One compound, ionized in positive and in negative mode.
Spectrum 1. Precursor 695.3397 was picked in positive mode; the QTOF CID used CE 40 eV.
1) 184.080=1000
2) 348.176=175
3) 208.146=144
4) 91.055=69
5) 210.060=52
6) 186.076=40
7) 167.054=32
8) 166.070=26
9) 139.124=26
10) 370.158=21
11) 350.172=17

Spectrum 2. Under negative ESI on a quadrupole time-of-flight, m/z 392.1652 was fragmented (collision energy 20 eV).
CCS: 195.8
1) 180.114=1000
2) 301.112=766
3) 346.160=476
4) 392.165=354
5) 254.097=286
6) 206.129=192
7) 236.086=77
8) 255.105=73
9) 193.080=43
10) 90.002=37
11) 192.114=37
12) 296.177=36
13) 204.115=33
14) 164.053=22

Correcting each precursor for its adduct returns 347.1662 from 695.3397 as [2M+H]+, 347.1670 from 392.1652 as [M+HCOO]-.
1. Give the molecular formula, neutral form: C18H25N3O2S
2. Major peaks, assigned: from the [M+HCOO]- precursor, 346.160 C18H24N3O2S-, 254.097 C11H16N3O2S-, 236.086 C11H14N3OS-, 206.129 C11H16N3O-, 180.114 C9H14N3O-
3. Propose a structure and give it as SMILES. C1(C#N)CCC(CNC(=O)NCCS(=O)Cc2ccccc2)CC1
